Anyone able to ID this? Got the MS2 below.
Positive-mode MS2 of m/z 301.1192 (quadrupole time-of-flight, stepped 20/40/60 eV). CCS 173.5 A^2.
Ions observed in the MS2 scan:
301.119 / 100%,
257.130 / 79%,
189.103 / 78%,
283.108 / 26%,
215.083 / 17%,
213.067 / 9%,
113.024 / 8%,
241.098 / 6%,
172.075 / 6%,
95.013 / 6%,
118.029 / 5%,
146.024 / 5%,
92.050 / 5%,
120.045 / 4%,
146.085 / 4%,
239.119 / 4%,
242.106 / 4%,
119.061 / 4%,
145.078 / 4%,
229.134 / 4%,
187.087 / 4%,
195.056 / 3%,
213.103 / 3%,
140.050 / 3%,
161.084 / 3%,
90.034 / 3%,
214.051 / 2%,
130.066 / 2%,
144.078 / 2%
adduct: [M+H]+
neutral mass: 300.1110
precursor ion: C16H17N2O4+
fragments: 283.108 C16H15N2O3+; 257.130 C15H17N2O2+; 241.098 C14H13N2O2+; 215.083 C12H11N2O2+; 213.067 C12H9N2O2+; 189.103 C11H13N2O+; 172.075 C11H10NO+; 113.024 C5H5O3+
neutral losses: H2O (water) to 283.108, CO2 (carbon dioxide) to 257.130, C4H8O2 (C4H8O2) to 213.067
formula: C16H16N2O4
rdbe: 10
groups: carboxylic acid; amide; benzene ring
smiles: Cc1nc(-c2cccc(NC(=O)C3(C(=O)O)CC3)c2)oc1C
name: 1-{[3-(4,5-dimethyl-1,3-oxazol-2-yl)phenyl]carbamoyl}cyclopropane-1-carboxylic acid
